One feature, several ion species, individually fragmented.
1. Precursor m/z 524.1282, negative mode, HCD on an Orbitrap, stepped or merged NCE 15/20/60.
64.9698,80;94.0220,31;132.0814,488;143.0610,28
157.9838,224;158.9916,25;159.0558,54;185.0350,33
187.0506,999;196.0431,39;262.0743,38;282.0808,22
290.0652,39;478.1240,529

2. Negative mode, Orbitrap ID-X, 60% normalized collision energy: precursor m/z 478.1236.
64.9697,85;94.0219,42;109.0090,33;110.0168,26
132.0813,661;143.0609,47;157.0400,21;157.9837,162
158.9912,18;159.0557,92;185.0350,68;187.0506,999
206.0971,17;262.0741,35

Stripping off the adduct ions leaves 479.1300 from 524.1282 as [M+HCOO]-, 479.1309 from 478.1236 as [M-H]-.
Formula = C25H22FN3O4S
Fragments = from the [M-H]- precursor, 187.0506 C10H7N2O2-, 159.0557 C9H7N2O-, 143.0609 C9H7N2-, 132.0813 C9H10N-, 64.9697 HO2S-
Smiles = CC1Cc2ccccc2N1S(=O)(=O)c1ccc(F)c(C(=O)Nc2ccc3c(c2)CCC(=O)N3)c1
